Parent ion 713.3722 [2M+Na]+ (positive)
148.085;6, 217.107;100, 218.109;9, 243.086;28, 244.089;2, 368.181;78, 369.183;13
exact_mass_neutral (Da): 345.1913. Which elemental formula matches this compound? C16H23N7O2. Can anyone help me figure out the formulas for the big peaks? 368.181 C16H23N7NaO2+; 243.086 C10H12N4NaO2+; 217.107 C9H14N4NaO+; 148.085 C6H11N3Na+. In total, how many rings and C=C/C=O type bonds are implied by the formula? 9. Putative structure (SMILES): CC(C)n1ccc(NC(=O)NC2CCCN(c3ccn(C)n3)C2=O)n1. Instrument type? Bruker timsTOF Pro 2. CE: 60 eV. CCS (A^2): 257.5.
